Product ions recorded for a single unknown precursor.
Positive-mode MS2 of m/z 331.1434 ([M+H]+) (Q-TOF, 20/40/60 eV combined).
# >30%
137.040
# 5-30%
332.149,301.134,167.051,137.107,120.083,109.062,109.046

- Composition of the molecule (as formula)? C18H19FN2O3
- Report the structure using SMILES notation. CNC(=O)C(NCc1cc(F)cc2c1OCOC2)c1ccccc1
- Common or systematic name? 2-{[(6-fluoro-2,4-dihydro-1,3-benzodioxin-8-yl)methyl]amino}-N-methyl-2-phenylacetamide
